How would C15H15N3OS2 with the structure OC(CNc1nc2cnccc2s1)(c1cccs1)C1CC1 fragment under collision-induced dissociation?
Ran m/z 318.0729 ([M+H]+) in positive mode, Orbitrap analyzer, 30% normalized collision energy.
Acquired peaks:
dominant [over 30%]: 300.0625; 266.0747
intermediate [5 to 30%]: 152.0276; 267.0827; 318.0726
minor [up to 5%]: 216.0594; 149.0419; 233.0203; 257.0202; 273.0521; 259.0236
